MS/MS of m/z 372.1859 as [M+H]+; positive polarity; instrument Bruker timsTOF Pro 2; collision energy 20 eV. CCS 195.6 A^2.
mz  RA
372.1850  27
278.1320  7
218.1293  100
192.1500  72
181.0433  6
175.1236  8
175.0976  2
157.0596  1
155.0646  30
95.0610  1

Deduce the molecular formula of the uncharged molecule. C19H25N5OS
Candidate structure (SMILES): C1CC(NC(=O)Nc2nc3c(s2)CCCC3)CCC1Nc1ccccn1
